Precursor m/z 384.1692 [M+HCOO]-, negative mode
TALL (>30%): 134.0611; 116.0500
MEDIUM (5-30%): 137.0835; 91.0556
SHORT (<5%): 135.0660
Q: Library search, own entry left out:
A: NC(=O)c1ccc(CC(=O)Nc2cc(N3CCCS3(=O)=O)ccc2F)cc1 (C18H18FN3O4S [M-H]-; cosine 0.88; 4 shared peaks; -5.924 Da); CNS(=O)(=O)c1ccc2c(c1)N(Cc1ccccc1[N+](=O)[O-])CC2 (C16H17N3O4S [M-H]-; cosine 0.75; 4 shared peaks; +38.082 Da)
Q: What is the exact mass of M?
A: 339.1695
Q: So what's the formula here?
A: C18H21N5O2
Q: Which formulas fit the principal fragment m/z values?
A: 137.0835 C6H9N4-, 134.0611 C8H8NO-, 116.0500 C8H6N-, 91.0556 C7H7-
Q: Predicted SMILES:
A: NC(=O)c1ccc(CC(=O)NCc2nnc(C3CC3)n2C2CC2)cc1
Q: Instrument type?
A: Bruker timsTOF Pro 2
Q: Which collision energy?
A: 60 eV
Q: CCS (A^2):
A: 187.3
